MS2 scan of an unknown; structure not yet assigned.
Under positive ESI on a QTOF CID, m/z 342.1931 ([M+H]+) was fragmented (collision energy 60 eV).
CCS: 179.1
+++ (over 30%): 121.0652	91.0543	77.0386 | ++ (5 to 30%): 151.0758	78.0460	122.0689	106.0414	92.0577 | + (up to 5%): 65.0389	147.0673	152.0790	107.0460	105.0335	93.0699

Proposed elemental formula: C18H23N5O2. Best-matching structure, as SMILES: n1cc2c(N(CC)Cc3ccc(OC)cc3OC)nc(C)nc2n1C.
